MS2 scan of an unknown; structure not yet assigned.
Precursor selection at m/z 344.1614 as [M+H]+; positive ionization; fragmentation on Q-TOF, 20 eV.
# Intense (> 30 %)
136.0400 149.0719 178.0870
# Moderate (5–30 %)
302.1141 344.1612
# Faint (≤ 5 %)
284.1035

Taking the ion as [M+H]+, the neutral mass is 344.1614 - 1.0073 = 343.1541 Da.
51 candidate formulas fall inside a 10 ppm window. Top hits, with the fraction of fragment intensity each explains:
C11H21N9O2S +0.7 ppm, 100%
C16H26NO5P -2.1 ppm, 100%
C18H21N3O4 +2.7 ppm, 100%
C13H22ClN7O2 +5.2 ppm, 100%
C12H22N7O3P +5.7 ppm, 100%
Tied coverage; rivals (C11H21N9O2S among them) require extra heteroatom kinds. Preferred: C18H21N3O4, +2.7 ppm, RDBE 10.
Observed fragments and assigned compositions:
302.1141 C15H16N3O4+, loss of propene (C3H6)
284.1035 C15H14N3O3+, loss of C3H8O
178.0870 C10H12NO2+, loss of C8H10N2O2
149.0719 C8H9N2O+, loss of C10H13NO3
136.0400 C7H6NO2+, loss of C11H16N2O2
Answer: C18H21N3O4, CC(C)Oc1ccc(C(=O)O)cc1NC(=O)c1n[nH]c2c1CCCC2
